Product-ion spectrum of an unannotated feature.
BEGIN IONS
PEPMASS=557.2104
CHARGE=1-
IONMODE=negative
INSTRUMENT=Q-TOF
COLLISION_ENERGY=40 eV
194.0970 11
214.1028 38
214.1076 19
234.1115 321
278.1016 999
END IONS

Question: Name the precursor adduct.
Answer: [2M-H]-
Question: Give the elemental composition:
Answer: C12H16F3NO3
Question: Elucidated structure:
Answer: O=C(O)C1CC1C(=O)NC1CCCC(C(F)(F)F)C1
